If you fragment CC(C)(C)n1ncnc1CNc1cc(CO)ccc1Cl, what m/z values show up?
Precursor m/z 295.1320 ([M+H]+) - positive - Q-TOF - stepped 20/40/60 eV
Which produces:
intense [>30%]: m/z 185.0831, 221.0599
moderate [5-30%]: m/z 131.0613, 158.0722, 170.0380, 184.0755, 239.0703
faint [<5%]: m/z 77.0397, 104.0503, 140.0271, 157.0296
